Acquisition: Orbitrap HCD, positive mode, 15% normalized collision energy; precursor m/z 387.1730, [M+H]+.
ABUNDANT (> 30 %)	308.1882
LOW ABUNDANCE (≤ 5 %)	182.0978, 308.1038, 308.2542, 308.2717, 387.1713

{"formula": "C21H26N2O3S", "smiles": "CS(=O)(=O)N(CC(=O)NC1CCCCC1)c1ccc2c3c(cccc13)CC2"}
